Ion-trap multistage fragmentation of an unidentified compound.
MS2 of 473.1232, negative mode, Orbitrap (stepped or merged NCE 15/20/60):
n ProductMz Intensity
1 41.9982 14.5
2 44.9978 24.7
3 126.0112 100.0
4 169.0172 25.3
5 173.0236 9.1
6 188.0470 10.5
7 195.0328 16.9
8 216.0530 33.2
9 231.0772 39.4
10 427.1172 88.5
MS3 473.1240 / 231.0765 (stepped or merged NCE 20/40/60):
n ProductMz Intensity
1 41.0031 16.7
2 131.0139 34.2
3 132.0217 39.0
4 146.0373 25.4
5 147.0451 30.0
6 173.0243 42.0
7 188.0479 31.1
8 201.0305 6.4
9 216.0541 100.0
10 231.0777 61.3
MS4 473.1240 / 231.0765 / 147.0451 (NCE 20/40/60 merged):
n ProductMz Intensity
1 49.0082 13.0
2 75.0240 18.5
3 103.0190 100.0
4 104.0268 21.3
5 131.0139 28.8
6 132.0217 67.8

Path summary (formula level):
C22H22ClN4O6-, minus C10H11ClN2O3 gives C12H11N2O3-
Q: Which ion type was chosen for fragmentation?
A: [M+HCOO]-
Q: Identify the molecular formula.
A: C21H21ClN4O4
Q: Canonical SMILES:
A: COc1ccc(-c2ccc(=O)n(CCNC(=O)Nc3ccccc3Cl)n2)cc1OC
